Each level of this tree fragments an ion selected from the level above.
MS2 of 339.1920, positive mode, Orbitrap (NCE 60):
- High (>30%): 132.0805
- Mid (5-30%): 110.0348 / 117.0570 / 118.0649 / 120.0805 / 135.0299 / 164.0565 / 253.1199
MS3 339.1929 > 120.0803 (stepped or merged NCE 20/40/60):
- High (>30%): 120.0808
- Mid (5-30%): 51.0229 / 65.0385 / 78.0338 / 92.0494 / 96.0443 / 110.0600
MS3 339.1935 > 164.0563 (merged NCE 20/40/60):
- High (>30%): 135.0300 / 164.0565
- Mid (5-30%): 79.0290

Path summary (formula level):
C18H23N6O+ -(C10H13N5O)-> C8H10N+
C18H23N6O+ -(C12H17N)-> C6H6N5O+
Q: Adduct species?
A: [M+H]+
Q: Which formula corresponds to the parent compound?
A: C18H22N6O
Q: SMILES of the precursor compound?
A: c12nc(N3CCC(c4ccccn4)C3)[nH]c(=O)c1cnn2C(C)(C)C
